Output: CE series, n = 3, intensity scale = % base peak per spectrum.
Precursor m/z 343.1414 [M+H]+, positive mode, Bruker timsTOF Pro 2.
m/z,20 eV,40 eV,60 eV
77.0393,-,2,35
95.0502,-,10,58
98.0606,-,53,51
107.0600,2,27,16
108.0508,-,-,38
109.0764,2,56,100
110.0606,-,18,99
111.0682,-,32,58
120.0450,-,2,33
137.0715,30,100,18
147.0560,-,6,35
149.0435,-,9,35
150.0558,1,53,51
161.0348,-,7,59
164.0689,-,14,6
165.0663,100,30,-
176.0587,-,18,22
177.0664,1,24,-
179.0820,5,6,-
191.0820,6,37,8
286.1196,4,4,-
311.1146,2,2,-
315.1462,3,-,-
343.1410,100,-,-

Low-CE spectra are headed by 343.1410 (C17H19N4O4+); high-CE spectra are headed by 109.0764 (C6H9N2+).
- Major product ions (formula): 191.0820 C10H11N2O2+, 177.0664 C9H9N2O2+, 176.0587 C9H8N2O2+, 165.0663 C8H9N2O2+, 161.0348 C8H5N2O2+, 147.0560 C8H7N2O+, 137.0715 C7H9N2O+, 120.0450 C7H6NO+
- What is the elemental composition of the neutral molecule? C17H18N4O4
- Translate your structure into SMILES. c1cc(-c2noc(Cn3cnc(C)c(C)c3=O)n2)c(OC)cc1OC
